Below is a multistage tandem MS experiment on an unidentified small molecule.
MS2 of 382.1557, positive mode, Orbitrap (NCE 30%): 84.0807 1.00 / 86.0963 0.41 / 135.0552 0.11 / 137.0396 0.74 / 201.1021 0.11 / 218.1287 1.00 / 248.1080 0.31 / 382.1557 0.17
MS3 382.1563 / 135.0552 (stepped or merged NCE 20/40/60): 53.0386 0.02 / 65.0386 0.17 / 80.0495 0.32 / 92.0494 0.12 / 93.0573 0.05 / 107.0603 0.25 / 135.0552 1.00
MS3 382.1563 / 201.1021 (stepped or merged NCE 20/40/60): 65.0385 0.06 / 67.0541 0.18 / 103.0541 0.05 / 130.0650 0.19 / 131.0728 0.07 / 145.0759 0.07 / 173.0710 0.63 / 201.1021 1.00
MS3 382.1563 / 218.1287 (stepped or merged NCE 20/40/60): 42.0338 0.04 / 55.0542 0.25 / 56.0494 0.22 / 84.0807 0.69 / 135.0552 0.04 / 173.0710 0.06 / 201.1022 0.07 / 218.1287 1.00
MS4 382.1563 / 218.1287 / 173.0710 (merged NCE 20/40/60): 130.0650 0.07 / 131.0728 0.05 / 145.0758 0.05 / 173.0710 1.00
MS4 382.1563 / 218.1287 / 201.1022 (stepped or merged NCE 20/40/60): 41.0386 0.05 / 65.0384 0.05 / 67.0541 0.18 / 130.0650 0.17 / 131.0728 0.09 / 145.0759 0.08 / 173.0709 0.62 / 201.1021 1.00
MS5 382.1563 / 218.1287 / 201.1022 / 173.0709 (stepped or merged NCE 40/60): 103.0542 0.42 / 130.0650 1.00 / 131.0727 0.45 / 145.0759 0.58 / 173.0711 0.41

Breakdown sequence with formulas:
C21H21FN3O3+, minus C14H14FNO2 gives C7H7N2O+
C21H21FN3O3+, minus C9H8FNO2 gives C12H13N2O+
C21H21FN3O3+, minus C9H5FO2 gives C12H16N3O+, minus C2H7N gives C10H9N2O+
C21H21FN3O3+, minus C9H5FO2 gives C12H16N3O+, minus H3N gives C12H13N2O+, minus C2H4 gives C10H9N2O+
ADDUCT	[M+H]+
FORMULA	C21H20FN3O3
SMILES	O=C(C1Cc2cc(F)ccc2O1)N1CCC(n2c(=O)[nH]c3ccccc32)CC1
